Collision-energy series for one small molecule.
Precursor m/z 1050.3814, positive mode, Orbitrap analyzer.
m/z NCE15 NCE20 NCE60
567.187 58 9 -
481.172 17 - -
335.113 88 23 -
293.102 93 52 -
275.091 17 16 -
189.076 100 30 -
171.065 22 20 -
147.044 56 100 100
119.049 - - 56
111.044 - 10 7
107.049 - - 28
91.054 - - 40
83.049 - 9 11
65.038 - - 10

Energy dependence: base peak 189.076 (C8H13O5+) at low CE -> 147.044 (C9H7O2+) at high CE.
adduct	[M+NH4]+
fragments	481.172 C23H29O11+; 189.076 C8H13O5+; 171.065 C8H11O4+; 147.044 C9H7O2+; 119.049 C8H7O+; 107.049 C7H7O+; 91.054 C7H7+; 83.049 C5H7O+
formula	C49H60O24
smiles	CC(=O)OC1C(C)OC(OC2C(C)OC(OC3C(C)OC(c4c(O)cc(OC5OC(CO)C(O)C5O)c(C(=O)CCc5ccc(O)cc5)c4O)C(O)C3O)C(O)C2OC(=O)C=Cc2ccc(O)cc2)C(O)C1O
